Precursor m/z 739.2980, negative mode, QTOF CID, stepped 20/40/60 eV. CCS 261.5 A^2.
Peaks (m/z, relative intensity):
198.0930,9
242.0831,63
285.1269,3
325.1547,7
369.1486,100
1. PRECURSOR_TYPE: [2M-H]-
2. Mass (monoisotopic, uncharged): 370.1529
3. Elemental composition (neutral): C20H22N2O5
4. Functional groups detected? carboxylic acid; amide; methoxy; aniline nitrogen; benzene ring; morpholine
5. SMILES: COc1cccc(Nc2ccccc2C(=O)N2CCOC(CC(=O)O)C2)c1
